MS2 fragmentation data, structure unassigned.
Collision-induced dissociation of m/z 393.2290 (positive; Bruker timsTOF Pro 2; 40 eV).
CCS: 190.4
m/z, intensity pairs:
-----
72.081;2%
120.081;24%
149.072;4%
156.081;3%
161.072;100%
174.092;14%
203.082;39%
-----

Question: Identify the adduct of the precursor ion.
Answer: [M+H]+
Question: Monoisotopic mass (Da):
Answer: 392.2212
Question: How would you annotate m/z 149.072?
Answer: C8H9N2O+
Question: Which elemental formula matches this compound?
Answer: C23H28N4O2
Question: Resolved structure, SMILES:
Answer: Cn1c(=O)n(CCC(=O)NCC(c2ccccc2)N2CCCC2)c2ccccc21
